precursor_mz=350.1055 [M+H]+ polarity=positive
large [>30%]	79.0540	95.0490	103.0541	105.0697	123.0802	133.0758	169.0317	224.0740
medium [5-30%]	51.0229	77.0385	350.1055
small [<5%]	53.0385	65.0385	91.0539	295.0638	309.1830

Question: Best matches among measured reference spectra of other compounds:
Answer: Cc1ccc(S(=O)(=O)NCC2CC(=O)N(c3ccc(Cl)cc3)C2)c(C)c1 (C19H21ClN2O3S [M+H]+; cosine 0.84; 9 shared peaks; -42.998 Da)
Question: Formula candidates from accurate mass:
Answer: C17H19NO5S (-0.5 ppm), C11H18F3NO8 (-0.7 ppm), C11H17F5N3O2P (+1.1 ppm), C9H21ClFN5O4S (-1.3 ppm); 43 CHNOPSFCl formulas within 5 ppm
Question: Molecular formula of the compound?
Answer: C17H19NO5S
Question: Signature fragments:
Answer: 91.0539 = benzyl/tropylium; 77.0385 = phenyl
Question: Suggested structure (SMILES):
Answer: CCc1ccc(S(=O)(=O)N2CC(Oc3cc(C)oc(=O)c3)C2)cc1
Question: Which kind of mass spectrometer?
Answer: Orbitrap ID-X, MSn scans merged into one pseudo-MS2
Question: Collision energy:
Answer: merged NCE 15/20/40/60
